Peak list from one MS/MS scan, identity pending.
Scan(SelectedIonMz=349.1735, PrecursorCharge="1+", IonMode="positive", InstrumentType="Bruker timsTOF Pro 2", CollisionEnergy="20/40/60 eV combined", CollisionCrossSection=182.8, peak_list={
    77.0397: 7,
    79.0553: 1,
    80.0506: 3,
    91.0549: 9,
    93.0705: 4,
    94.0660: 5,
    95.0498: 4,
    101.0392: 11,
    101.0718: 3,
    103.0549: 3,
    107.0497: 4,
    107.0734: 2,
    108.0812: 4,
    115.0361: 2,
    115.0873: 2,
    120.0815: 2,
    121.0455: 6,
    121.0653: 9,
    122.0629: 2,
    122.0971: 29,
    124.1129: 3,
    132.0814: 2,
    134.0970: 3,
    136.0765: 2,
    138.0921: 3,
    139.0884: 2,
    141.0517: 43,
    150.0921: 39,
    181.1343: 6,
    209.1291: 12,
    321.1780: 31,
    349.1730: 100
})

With [M+H]+ as the ion type, we get M = 349.1735 - 1.0073 = 348.1662.
Note: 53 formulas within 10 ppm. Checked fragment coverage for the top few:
C14H28N4O2S2 +2.5 ppm, 91%
C19H22F2N2O2 +3.7 ppm, 99%
C13H24N4O7 +5.0 ppm, 90%
Top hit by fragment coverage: C19H22F2N2O2 [+3.7 ppm, RDBE 9]
Key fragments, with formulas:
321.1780 C18H23F2N2O+, loss of carbon monoxide (CO)
209.1291 C11H17N2O2+, loss of C8H6F2
141.0517 C8H7F2+, loss of C11H16N2O2
124.1129 C8H14N+, loss of C11H9F2NO2
121.0653 C8H9O+, loss of C11H14F2N2O
108.0812 C7H10N+, loss of C12H13F2NO2
107.0497 C7H7O+, loss of C12H16F2N2O
Rough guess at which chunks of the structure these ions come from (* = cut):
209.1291 *N(C)C(=O)CN1CCCc2occc2C1
141.0517 *C(C)c1ccc(F)c(F)c1
121.0653 *CCCc1occc1C*
Note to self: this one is CC(c1ccc(F)c(F)c1)N(C)C(=O)CN1CCCc2occc2C1, C19H22F2N2O2.
